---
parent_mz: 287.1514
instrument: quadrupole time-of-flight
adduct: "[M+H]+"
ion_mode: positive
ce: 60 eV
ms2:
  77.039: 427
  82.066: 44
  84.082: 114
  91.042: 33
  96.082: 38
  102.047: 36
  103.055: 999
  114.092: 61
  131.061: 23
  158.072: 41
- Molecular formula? C15H18N4O2
- Can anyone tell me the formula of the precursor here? C15H19N4O2+
- Assigned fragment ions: 114.092 C6H12NO+, 84.082 C5H10N+, 77.039 C6H5+
- Give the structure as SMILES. CC1(C(=O)O)CCCN1Cc1ncn(-c2ccccc2)n1
